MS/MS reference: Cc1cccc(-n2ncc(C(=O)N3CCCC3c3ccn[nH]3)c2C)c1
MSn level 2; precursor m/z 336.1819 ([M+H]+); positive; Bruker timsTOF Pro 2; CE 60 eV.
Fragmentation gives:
91.0547 28 C7H7+
103.0545 17
117.0577 8
130.0656 38
132.0813 18
143.0735 14
144.0813 27
145.0785 9
147.0920 9
155.0609 21 C10H7N2+
156.0688 24 C10H8N2+
158.0607 13
159.0676 10
170.0844 10 C11H10N2+
171.0922 16 C11H11N2+
172.0763 7
184.0638 19 C9H6N5+
197.0722 10 C12H9N2O+
198.0791 12 C10H8N5+
199.0874 100 C12H11N2O+
